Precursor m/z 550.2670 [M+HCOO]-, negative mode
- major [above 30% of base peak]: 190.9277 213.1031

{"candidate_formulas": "C28H35N5O4 (-0.2 ppm), C22H41Cl2N7O2 (-2.1 ppm), C28H38ClF2N3O (+3.3 ppm); 81 CHNOPSFCl formulas within 5 ppm", "formula": "C28H35N5O4", "rdbe": "14", "class": "Carboxylic acids and derivatives / Amino acids, peptides, and analogues", "name": "Capromorelin", "smiles": "CN1N=C2CCN(C(=O)C(COCc3ccccc3)NC(=O)C(C)(C)N)CC2(Cc2ccccc2)C1=O", "instrument": "Orbitrap ID-X", "collision_energy": "NCE 20"}
